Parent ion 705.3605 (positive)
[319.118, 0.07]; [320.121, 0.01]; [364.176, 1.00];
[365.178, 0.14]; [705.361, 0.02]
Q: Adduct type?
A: [2M+Na]+
Q: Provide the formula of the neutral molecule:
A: C18H23N5O2
Q: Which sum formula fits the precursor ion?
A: C36H46N10NaO4+
Q: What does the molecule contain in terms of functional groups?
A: amide; tertiary amine; pyridine; morpholine
Q: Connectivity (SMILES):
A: CN(C)C(C(=O)Nc1ccc(N2CCOCC2)cn1)c1cccnc1
Q: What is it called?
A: 2-(dimethylamino)-N-[5-(morpholin-4-yl)pyridin-2-yl]-2-(pyridin-3-yl)acetamide
Q: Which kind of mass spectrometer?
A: Bruker timsTOF Pro 2
Q: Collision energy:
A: stepped 20/40/60 eV
Q: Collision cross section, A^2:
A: 270.9
